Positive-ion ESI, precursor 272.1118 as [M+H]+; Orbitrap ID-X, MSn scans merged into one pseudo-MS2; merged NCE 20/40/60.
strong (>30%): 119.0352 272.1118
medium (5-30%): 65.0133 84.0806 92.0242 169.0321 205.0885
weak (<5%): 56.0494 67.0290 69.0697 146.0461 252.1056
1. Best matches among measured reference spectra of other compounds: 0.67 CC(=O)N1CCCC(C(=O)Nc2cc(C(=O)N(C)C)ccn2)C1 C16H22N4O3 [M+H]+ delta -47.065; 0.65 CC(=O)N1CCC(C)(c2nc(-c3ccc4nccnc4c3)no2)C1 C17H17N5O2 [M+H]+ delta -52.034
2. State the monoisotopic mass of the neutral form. 271.1045
3. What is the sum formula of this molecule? C11H12F3N5
4. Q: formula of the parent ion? C11H13F3N5+
5. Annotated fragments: 169.0321 C6H3F2N4+, 119.0352 C5H3N4+, 84.0806 C5H10N+, 56.0494 C3H6N+
6. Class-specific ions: 84.0806 = tetrahydropyridinium (piperidine type)
7. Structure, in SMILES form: FC(F)(F)c1nc(N2CCCCC2)c2[nH]cnc2n1
